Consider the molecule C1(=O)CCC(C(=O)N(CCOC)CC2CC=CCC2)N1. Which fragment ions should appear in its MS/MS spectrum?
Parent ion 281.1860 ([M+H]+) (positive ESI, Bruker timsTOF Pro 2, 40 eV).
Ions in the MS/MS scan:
67.055 ... 0.13
72.045 ... 0.09
76.077 ... 0.02
84.045 ... 1.00
91.055 ... 0.04
93.071 ... 0.11
95.086 ... 0.90
138.128 ... 0.48
166.123 ... 0.14
170.155 ... 0.31
